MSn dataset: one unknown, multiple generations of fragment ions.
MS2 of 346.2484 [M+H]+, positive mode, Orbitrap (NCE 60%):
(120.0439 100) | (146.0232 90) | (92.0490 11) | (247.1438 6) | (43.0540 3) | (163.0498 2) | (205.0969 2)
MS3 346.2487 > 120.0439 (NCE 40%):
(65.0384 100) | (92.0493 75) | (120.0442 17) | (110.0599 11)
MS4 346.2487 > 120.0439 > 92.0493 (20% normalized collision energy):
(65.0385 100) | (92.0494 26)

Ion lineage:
C20H32N3O2+ -(C13H26N2O)-> C7H6NO+ -(CO)-> C6H6N+
{"formula": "C20H31N3O2", "name": "4-{[(cyclohexylamino)carbonyl]amino}-N,N-dipropylbenzamide", "smiles": "CCCN(CCC)C(=O)c1ccc(NC(=O)NC2CCCCC2)cc1"}
